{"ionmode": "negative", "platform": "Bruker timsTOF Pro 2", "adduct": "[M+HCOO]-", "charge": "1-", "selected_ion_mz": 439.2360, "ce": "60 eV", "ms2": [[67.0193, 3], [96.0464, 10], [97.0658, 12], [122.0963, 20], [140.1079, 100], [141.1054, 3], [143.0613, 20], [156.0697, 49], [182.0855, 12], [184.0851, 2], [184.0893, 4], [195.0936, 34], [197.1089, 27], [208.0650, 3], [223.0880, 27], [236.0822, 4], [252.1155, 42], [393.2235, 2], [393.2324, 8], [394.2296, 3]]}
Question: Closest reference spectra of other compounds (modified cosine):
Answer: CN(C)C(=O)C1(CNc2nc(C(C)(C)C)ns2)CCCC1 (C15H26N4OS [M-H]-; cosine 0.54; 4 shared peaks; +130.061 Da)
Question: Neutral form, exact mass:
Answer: 394.2369
Question: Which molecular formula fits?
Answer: C23H30N4O2
Question: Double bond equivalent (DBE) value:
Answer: 11
Question: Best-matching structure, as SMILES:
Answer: CN(C)C(=O)C1(CNC(=O)C2CCn3c(cnc3-c3ccccc3)C2)CCCC1
